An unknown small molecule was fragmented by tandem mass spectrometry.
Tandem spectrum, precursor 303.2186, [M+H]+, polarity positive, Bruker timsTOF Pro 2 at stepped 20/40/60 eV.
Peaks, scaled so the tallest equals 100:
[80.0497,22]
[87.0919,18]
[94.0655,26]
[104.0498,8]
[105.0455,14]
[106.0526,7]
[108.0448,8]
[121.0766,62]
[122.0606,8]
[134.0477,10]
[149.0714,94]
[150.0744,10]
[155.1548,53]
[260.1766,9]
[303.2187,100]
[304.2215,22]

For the [M+H]+ case the neutral comes to 303.2186 - 1.0073 = 302.2113 Da.
Neutral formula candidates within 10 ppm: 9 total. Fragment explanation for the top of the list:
C14H27FN4O2 -1.6 ppm, 35%
C17H26N4O +2.2 ppm, 91%
C15H31N2O2P -3.3 ppm, 35%
C10H23FN10 +7.3 ppm, 53%
C14H30N4OS -9.0 ppm, 32%
Most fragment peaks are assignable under C17H26N4O, so it is kept (+2.2 ppm, RDBE 7).
Working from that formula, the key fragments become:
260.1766 C15H22N3O+, loss of C2H5N
155.1548 C9H19N2+, loss of C8H8N2O
149.0714 C8H9N2O+, loss of C9H18N2
134.0477 C7H6N2O+, loss of C10H21N2
121.0766 C7H9N2+, loss of C10H18N2O
105.0455 C6H5N2+, loss of C11H22N2O
94.0655 C6H8N+, loss of C11H19N3O
87.0919 C4H11N2+, loss of C13H16N2O
80.0497 C5H6N+, loss of C12H21N3O
The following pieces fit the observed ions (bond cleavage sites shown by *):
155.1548 *N1CCN(C2CCCC2)CC1
149.0714 *C(=O)C1CC1c1cnn(C)c1
134.0477 *C(=O)C1CC1c1cnn(*)c1
121.0766 *C1CC1c1cnn(C)c1
Hence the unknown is Cn1cc(C2CC2C(=O)N2CCN(C3CCCC3)CC2)cn1, corresponding to C17H26N4O.
